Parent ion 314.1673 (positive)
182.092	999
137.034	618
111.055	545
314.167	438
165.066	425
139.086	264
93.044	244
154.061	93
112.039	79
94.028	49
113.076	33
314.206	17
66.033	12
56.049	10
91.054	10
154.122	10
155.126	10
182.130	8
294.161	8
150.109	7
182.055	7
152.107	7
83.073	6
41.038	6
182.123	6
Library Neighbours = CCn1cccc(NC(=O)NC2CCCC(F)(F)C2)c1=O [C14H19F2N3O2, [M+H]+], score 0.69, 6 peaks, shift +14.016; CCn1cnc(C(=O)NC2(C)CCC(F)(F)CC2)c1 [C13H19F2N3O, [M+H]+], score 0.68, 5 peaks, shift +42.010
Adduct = [M+H]+
Formula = C15H21F2N3O2
Smiles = CCOc1cccc(NC(=O)NC2(C)CCC(F)(F)CC2)n1
Instrument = Orbitrap ID-X
Collision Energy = merged NCE 20/30/60
